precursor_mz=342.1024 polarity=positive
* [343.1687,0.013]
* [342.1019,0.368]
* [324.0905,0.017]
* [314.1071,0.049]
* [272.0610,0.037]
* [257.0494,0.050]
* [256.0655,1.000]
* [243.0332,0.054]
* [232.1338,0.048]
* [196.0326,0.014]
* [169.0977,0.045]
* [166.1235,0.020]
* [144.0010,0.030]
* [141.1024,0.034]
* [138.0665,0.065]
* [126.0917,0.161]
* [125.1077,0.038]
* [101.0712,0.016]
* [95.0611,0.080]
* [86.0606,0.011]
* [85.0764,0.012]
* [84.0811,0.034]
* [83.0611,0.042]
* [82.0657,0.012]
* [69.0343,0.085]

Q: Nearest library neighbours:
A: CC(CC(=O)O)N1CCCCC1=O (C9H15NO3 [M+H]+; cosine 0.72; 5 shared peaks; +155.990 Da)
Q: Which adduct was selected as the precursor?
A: [M+H]+
Q: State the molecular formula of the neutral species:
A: C15H17ClFN3O3
Q: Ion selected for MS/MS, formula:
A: C15H18ClFN3O3+
Q: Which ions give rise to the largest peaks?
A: 314.1071 C14H18ClFN3O2+, 257.0494 C11H11ClFN2O2+, 256.0655 C11H12ClFN3O+, 243.0332 C10H9ClFN2O2+, 138.0665 C6H8N3O+, 126.0917 C7H12NO+, 83.0611 C4H7N2+, 69.0343 C4H5O+
Q: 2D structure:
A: CN1CCN(C(=O)C(=O)Nc2ccc(Cl)c(F)c2)C(C)(C)C1=O
Q: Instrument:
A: Bruker timsTOF Pro 2
Q: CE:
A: 20/40/60 eV combined
Q: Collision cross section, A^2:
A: 184.1
